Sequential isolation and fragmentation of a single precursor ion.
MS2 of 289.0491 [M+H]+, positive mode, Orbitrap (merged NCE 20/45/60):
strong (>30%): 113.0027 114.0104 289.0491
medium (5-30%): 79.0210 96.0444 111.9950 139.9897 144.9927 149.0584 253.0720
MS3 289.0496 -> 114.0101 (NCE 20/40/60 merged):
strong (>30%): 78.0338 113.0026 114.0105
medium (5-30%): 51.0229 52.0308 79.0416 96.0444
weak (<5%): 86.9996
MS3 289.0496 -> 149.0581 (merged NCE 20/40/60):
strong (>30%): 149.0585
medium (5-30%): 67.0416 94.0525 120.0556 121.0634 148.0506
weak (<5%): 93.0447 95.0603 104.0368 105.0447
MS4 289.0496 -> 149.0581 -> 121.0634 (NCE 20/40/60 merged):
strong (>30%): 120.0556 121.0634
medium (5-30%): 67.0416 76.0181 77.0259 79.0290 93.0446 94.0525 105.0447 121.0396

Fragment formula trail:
C13H10ClN4O2+ -(C8H5N3O2)-> C5H5ClN+
FORMULA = C13H9ClN4O2
SMILES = O=C(Nc1ccc2[nH]c(=O)[nH]c2c1)c1ccncc1Cl
